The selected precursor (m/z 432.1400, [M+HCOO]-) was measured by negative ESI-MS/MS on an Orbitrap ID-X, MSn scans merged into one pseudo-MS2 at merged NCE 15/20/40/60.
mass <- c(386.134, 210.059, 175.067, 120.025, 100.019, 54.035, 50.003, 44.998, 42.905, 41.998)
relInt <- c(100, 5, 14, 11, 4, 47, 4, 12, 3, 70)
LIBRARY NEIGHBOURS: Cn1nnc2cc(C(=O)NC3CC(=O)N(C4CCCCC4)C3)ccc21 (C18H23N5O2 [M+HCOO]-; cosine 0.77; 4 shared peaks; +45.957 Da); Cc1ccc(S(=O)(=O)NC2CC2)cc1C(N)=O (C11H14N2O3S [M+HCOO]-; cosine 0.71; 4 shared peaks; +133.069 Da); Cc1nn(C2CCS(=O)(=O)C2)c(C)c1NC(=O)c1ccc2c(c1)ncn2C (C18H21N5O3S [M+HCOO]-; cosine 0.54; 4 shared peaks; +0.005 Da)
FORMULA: C20H22FN3O2S
PRECURSOR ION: C21H23FN3O4S-
FRAGMENTS: 386.134 C20H21FN3O2S-, 54.035 C3H4N-, 41.998 CNO-
DIAGNOSTIC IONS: 41.998 = cyanate
SMILES: Cn1nc(-c2ccc(F)cc2)cc1C(=O)NCCC(CCO)c1cccs1
